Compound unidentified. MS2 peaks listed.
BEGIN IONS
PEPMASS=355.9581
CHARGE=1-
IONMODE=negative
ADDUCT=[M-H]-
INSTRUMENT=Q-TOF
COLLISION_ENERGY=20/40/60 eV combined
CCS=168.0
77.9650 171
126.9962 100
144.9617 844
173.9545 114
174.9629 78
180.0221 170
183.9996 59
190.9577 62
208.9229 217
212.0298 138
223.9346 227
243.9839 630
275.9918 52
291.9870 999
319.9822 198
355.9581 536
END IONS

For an [M-H]- ion, the uncharged species has mass 355.9581 + 1.0073 = 356.9654 Da.
Against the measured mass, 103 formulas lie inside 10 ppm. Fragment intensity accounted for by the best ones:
C9H9ClFN3O5S2 -0.7 ppm, 100%
C7H11ClF2NO7PS +0.9 ppm, 100%
C10H13ClNO5PS2 -2.1 ppm, 100%
C11H13Cl2NO4S2 -2.6 ppm, 100%
C11H10Cl2FNO5S +3.6 ppm, 100%
Tie-break: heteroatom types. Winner C11H13Cl2NO4S2 (-2.6 ppm, RDBE 5); runner-up C9H9ClFN3O5S2 needs more element kinds.
My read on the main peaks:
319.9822 C11H11ClNO4S2-, loss of hydrogen chloride (ClH)
291.9870 C10H11ClNO3S2-, loss of CHClO
275.9918 C10H11ClNO2S2-, loss of CHClO2
243.9839 C9H7ClNO3S-, loss of C2H5ClOS
223.9346 C6H4Cl2NO2S-, loss of C5H8O2S
208.9229 C6H3Cl2O2S-, loss of C5H9NO2S
174.9629 C6H4ClO2S-, loss of C5H8ClNO2S
144.9617 C6H3Cl2-, loss of C5H9NO4S2
77.9650 NO2S-, loss of C11H12Cl2O2S
Each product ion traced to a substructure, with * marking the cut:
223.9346 *NS(=O)(=O)c1c(Cl)cccc1Cl
208.9229 *S(=O)(=O)c1c(Cl)cccc1Cl
144.9617 *c1c(Cl)cccc1Cl
77.9650 *NS(*)(=O)=O
The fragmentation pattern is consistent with CSCCC(NS(=O)(=O)c1c(Cl)cccc1Cl)C(=O)O, formula C11H13Cl2NO4S2.
